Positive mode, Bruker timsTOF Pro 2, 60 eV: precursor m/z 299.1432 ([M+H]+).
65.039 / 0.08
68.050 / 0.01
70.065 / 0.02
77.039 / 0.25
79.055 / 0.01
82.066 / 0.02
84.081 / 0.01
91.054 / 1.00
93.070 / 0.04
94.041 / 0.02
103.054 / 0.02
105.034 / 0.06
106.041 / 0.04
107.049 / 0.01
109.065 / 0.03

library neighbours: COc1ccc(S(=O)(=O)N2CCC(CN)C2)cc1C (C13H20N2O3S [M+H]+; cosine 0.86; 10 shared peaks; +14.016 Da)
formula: C14H22N2O3S
fragments: 91.054 C7H7+, 77.039 C6H5+, 65.039 C5H5+
diagnostic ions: 77.039 = phenyl
smiles: CNC1CCCN(S(=O)(=O)c2cc(C)ccc2OC)C1
